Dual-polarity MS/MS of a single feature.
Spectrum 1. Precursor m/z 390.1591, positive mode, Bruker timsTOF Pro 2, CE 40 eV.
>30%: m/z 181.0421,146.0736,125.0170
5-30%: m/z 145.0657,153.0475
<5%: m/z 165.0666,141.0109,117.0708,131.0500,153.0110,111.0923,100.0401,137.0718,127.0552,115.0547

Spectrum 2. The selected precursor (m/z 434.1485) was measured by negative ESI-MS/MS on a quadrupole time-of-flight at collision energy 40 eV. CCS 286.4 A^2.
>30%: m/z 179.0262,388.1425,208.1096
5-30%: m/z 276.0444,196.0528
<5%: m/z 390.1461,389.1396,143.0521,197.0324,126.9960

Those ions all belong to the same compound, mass 389.1518 from 390.1591 as [M+H]+; 389.1503 from 434.1485 as [M+HCOO]-.
Formula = C20H24ClN3O3
Fragments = from the [M+HCOO]- precursor, 388.1425 C20H23ClN3O3-; 208.1096 C10H14N3O2-; 196.0528 C10H11ClNO-; 179.0262 C10H8ClO-; 126.9960 C6H4ClO-
Smiles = c1(Cl)ccc2c(c1)OCCCC2NC(=O)CCc1nc(C2CCCC2)no1
